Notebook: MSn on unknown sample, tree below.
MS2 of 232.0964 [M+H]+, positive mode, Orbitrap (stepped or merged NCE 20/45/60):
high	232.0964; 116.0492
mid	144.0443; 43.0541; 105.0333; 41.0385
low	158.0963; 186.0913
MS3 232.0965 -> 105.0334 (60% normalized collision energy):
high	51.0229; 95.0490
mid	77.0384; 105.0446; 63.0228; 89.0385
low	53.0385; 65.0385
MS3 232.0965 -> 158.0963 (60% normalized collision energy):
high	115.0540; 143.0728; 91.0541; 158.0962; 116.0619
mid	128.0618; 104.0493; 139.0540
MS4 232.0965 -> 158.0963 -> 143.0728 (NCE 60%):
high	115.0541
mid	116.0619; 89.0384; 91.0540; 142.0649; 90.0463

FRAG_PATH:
C13H14NO3+ -(C2H2O3)-> C11H12N+ -(CH3)-> C10H9N+
1. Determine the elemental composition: C13H13NO3
2. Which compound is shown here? 2-phenyl-5-(propan-2-yl)-1,3-oxazole-4-carboxylic acid
3. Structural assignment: c1ccc(-c2nc(C(=O)O)c(C(C)C)o2)cc1
